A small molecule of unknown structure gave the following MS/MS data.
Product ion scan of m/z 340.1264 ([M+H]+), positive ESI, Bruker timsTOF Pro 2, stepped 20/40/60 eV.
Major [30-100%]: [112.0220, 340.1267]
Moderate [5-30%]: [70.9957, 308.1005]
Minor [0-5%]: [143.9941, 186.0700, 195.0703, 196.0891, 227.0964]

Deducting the [M+H]+ adduct from the precursor gives 340.1264 - 1.0073 = 339.1191 Da.
Taking C14H21N5OS2 from the 62 candidates at 10 ppm (+1.1 ppm error, RDBE 7).
Taking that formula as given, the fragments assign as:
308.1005 C13H18N5S2+, loss of methanol (CH4O)
227.0964 C9H15N4OS+, loss of C5H7NS
112.0220 C5H6NS+, loss of C9H16N4OS
Annotated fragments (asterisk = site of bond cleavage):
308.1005 *CCc1nsc(N2CCN(Cc3csc(C)n3)CC2)n1
227.0964 *N1CCN(c2nc(CCOC)ns2)CC1
112.0220 *Cc1csc(C)n1
Final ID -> C(Cc1nsc(N2CCN(Cc3csc(C)n3)CC2)n1)OC | C14H21N5OS2
